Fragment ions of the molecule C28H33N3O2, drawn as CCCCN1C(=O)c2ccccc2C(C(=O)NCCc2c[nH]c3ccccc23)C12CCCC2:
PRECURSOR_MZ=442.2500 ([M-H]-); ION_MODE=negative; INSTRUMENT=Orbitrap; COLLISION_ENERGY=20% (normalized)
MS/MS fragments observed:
ABUNDANT, 30-100%: [41.9979 [CNO-],185.0705 [C11H9N2O-],256.1687 [C17H22NO-],303.1116 [C19H15N2O2-],442.2477 [C28H32N3O2-]]
LOW ABUNDANCE, 0-5%: [160.0396 [C9H6NO2-]]
